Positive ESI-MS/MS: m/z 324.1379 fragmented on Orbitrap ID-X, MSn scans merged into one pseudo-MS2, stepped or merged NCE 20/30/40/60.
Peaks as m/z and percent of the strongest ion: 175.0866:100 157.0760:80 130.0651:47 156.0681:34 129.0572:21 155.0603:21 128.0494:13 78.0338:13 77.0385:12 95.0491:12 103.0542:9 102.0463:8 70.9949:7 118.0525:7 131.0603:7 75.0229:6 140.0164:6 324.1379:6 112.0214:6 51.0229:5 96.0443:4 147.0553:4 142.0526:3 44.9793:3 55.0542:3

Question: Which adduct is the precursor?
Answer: [M+H]+
Question: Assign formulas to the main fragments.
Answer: 175.0866 C10H11N2O+, 157.0760 C10H9N2+, 130.0651 C9H8N+
Question: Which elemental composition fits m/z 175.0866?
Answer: C10H11N2O+
Question: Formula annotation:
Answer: C15H21N3O3S
Question: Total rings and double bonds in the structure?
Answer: 7
Question: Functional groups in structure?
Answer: amide; sulfone; pyridine; pyrrolidine
Question: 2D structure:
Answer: C1(S(C)(=O)=O)CCN(C(=O)c2cccnc2N2CCCC2)C1
